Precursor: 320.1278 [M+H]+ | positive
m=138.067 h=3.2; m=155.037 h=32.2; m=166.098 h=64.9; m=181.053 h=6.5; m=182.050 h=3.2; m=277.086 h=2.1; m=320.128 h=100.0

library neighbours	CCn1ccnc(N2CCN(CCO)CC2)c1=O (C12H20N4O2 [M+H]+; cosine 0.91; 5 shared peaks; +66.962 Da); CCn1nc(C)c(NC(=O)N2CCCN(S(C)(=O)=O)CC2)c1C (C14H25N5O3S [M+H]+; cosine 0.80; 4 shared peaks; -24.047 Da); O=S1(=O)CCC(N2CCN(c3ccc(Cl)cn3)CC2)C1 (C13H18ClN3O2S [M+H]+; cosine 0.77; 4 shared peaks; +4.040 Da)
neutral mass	319.1200
formula	C15H18ClN5O
precursor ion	C15H19ClN5O+
smiles	CCn1ccnc(N2CCN(c3ccc(Cl)cn3)CC2)c1=O
instrument	Bruker timsTOF Pro 2
collision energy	20 eV
ccs	167.8
